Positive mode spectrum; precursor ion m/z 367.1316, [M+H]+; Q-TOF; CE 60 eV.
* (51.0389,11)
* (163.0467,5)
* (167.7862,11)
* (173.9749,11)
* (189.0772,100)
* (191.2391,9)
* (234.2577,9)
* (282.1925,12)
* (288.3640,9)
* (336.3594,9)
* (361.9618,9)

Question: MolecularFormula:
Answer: C18H15FN6O2
Question: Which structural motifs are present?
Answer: amide; benzene ring; pyrazole; aryl fluoride
Question: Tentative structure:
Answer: CN(Cc1ncon1)C(=O)c1cnn(-c2ccccc2F)c1-n1cccc1
